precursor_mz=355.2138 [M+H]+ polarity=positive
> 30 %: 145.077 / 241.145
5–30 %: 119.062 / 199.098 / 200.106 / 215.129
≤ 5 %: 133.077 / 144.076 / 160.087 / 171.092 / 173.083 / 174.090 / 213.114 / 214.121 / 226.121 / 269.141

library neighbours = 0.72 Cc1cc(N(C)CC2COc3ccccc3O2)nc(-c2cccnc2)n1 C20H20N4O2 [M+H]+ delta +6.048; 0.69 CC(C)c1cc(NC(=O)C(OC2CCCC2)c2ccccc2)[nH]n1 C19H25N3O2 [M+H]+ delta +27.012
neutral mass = 354.2056
formula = C20H26N4O2
fragments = 241.145 C14H17N4+, 200.106 C13H14NO+, 199.098 C11H11N4+
smiles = C1CCCn2c1nnc2-c1ccc(NC(=O)C(C)OC2CCCC2)cc1
instrument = Bruker timsTOF Pro 2
collision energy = 60 eV
ccs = 199.2
